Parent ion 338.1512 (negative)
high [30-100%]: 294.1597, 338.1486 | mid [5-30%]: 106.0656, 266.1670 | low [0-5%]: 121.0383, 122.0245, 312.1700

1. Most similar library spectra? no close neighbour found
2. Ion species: [M-H]-
3. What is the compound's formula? C19H21N3O3
4. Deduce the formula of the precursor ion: C19H20N3O3-
5. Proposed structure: CN(c1ccccc1)C1CCN(C(=O)c2ccnc(C(=O)O)c2)CC1
6. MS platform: Bruker timsTOF Pro 2
7. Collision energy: 20 eV
8. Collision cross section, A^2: 213.9
